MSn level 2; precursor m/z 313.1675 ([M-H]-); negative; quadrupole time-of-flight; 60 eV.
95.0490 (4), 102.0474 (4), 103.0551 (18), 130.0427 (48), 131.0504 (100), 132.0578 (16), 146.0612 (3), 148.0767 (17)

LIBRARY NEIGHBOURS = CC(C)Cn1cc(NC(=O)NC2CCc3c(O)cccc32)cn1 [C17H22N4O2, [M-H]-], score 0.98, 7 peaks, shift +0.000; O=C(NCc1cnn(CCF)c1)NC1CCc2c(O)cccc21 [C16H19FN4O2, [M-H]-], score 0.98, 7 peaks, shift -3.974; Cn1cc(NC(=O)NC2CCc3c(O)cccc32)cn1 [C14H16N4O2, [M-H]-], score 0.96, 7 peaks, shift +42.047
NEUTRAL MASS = 314.1743
FORMULA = C17H22N4O2
FRAGMENTS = 148.0767 C9H10NO-; 146.0612 C9H8NO-; 132.0578 C7H6N3-; 131.0504 C9H7O-; 130.0427 C7H4N3-; 103.0551 C8H7-; 102.0474 C8H6-; 95.0490 C6H7O-
NAME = 1-(4-hydroxy-2,3-dihydro-1H-inden-1-yl)-3-[5-methyl-1-(propan-2-yl)-1H-pyrazol-3-yl]urea
SMILES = Cc1cc(NC(=O)NC2CCc3c(O)cccc32)nn1C(C)C
